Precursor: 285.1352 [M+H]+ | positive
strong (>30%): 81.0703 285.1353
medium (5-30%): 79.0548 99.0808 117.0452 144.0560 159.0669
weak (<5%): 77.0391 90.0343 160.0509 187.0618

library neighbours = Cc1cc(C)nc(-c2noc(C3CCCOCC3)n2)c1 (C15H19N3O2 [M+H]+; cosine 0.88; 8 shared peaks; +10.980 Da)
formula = C15H16N4O2
rdbe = 10
smiles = n1c(-c2nccc3[nH]ccc23)noc1C1CCC(C)(C)O1
instrument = Bruker timsTOF Pro 2
collision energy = stepped 20/40/60 eV
ccs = 170.6
